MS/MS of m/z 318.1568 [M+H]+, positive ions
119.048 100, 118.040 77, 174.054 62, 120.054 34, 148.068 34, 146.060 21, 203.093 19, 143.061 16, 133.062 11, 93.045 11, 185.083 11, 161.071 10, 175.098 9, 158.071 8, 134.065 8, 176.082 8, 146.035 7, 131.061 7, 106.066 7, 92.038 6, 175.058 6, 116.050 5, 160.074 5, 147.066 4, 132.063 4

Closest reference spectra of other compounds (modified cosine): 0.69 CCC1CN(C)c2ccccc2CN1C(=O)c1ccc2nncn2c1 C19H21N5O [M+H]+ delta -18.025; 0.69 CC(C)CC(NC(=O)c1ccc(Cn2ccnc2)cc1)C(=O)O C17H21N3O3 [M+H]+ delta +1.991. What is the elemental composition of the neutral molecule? C15H19N5O3. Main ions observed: 203.093 C10H11N4O+; 118.040 C6H4N3+; 93.045 C5H5N2+. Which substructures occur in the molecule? amide; pyridine; morpholine. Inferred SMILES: CCC(NC(=O)c1ccc2nncn2c1)C(=O)N1CCOCC1. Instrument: Bruker timsTOF Pro 2. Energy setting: 60 eV. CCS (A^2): 185.5.
